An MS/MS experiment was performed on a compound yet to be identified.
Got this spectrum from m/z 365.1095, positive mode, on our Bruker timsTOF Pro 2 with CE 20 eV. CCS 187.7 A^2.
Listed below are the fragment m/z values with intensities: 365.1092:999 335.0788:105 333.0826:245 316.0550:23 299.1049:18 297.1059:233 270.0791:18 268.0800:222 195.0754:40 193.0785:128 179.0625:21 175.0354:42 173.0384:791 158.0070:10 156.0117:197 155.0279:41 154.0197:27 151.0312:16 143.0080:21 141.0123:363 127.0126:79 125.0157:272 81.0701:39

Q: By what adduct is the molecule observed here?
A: [M+H]+
Q: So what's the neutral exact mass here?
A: 364.1012
Q: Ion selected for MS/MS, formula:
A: C18H22ClN2O2S+
Q: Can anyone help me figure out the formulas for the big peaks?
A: 333.0826 C17H18ClN2OS+; 297.1059 C17H17N2OS+; 268.0800 C16H14NOS+; 141.0123 C5H5N2OS+; 125.0157 C7H6Cl+
Q: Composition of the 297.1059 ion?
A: C17H17N2OS+
Q: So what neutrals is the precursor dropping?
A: CH4O (methanol) to 333.0826
Q: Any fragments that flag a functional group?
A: 125.0157 = chlorobenzyl
Q: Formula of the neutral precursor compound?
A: C18H21ClN2O2S
Q: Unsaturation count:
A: 9
Q: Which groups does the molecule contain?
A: amide, methoxy, benzene ring, thiazole, aryl chloride
Q: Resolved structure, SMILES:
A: COCc1nc(C(=O)NCC2(c3ccc(Cl)cc3)CCCC2)cs1
